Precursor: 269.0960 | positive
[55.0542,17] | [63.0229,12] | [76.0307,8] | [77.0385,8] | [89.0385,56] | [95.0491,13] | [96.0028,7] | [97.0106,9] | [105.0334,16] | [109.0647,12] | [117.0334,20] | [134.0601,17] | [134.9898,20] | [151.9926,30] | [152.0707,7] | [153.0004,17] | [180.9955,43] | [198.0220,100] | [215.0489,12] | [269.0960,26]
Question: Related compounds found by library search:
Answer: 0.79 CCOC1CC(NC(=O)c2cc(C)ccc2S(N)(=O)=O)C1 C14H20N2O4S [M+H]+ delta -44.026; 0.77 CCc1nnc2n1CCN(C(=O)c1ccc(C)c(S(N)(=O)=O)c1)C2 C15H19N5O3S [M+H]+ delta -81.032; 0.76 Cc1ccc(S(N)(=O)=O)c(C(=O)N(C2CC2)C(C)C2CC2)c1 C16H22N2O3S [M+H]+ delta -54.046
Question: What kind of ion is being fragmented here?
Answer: [M+H]+
Question: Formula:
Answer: C12H16N2O3S
Question: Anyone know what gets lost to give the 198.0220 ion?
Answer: C4H9N
Question: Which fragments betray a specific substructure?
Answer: 105.0334 = benzoyl; 77.0385 = phenyl
Question: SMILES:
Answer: Cc1ccc(S(N)(=O)=O)c(C(=O)NCC2CC2)c1
Question: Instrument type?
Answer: Orbitrap ID-X, MSn scans merged into one pseudo-MS2
Question: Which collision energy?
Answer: NCE 20/30/40/60 merged
